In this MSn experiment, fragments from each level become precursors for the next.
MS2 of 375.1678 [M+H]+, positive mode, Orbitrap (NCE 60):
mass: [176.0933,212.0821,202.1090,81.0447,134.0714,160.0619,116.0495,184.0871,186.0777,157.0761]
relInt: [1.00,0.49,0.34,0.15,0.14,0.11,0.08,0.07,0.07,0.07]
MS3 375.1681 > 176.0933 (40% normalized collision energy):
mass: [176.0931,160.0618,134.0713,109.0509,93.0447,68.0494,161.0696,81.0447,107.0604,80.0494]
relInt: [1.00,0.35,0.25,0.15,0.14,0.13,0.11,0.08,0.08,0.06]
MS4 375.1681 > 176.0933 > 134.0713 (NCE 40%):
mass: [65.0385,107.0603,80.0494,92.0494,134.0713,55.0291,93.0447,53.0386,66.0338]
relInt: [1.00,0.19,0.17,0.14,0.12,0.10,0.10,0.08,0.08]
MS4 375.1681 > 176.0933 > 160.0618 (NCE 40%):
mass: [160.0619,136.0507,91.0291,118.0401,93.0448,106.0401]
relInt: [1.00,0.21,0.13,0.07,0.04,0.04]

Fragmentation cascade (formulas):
C19H19N8O+ -(C11H9N3O)-> C8H10N5+ -(CH2N2)-> C7H8N3+
C19H19N8O+ -(C11H9N3O)-> C8H10N5+ -(CH4)-> C7H6N5+
1. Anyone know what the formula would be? C19H18N8O
2. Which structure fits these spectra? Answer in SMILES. Cc1nc2ncnn2c(N2CC(n3nc(-c4ccncc4)ccc3=O)C2)c1C
